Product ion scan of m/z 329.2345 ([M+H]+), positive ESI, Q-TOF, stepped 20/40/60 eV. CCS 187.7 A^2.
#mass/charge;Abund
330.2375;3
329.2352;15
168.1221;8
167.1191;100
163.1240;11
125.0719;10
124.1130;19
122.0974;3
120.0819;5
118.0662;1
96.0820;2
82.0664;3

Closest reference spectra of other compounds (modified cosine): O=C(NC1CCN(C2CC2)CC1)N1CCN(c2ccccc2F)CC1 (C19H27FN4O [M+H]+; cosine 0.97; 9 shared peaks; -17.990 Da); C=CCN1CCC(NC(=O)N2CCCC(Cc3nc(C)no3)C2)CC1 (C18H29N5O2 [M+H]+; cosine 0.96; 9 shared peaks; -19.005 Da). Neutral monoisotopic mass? 328.2263. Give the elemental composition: C19H28N4O. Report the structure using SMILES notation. C=CCN1CCC(NC(=O)N2CCN(c3ccccc3)CC2)CC1.
